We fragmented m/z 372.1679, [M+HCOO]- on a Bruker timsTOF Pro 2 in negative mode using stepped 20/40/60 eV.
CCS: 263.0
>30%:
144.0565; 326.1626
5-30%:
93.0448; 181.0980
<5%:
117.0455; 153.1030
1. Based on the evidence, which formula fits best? C17H21N5O2
2. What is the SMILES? CCC1(CC)CNC(=O)C1NC(=O)c1cnn(-c2cccnc2)c1
3. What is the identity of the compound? N-(4,4-diethyl-2-oxopyrrolidin-3-yl)-1-(pyridin-3-yl)-1H-pyrazole-4-carboxamide
